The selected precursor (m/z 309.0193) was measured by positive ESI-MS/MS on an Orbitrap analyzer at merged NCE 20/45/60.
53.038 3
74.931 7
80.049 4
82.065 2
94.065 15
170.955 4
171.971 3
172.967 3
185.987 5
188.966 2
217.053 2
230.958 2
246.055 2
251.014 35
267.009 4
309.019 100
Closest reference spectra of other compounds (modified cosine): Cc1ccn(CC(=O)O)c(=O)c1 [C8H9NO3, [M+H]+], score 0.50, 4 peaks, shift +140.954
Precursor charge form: [M+H]+
Proposed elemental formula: C14H10Cl2N2O2
What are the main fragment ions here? 267.009 C12H9Cl2N2O+, 251.014 C12H9Cl2N2+
Rings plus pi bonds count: 10
Functional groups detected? benzene ring, pyrazole, aryl chloride
Give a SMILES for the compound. c12c(C)cc(=O)oc1n(-c1cc(Cl)ccc1Cl)nc2C
